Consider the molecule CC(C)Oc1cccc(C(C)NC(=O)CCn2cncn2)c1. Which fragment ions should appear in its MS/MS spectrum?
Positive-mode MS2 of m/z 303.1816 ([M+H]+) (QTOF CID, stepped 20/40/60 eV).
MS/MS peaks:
TALL, > 30 %: 163.1124 [C11H15O+] 121.0652 [C8H9O+] 141.0775 [C5H9N4O+]. MEDIUM, 5–30 %: 103.0545 [C8H7+] 77.0386 [C6H5+] 91.0543 [C7H7+] 303.1818 [C16H23N4O2+] 93.0700 [C7H9+] 72.0444 [C3H6NO+] 261.1346 [C13H17N4O2+]. SHORT, ≤ 5 %: 124.0508 [C5H6N3O+] 192.1027 [C11H14NO2+] 234.1494 [C14H20NO2+].
CCS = 165.6
